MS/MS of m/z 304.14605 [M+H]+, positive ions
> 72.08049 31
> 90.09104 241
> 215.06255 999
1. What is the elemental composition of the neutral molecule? C18H22ClNO
2. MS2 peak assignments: 215.06255 C14H12Cl+, 90.09104 C4H12NO+, 72.08049 C4H10N+
3. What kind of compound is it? Diphenylmethanes
4. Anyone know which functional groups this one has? tertiary amine, benzene ring, aryl chloride
5. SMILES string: CN(C)CCOC(C)(c1ccccc1)c1ccc(Cl)cc1
6. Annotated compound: Chlorphenoxamine
7. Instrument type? Orbitrap ID-X
8. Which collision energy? NCE 20
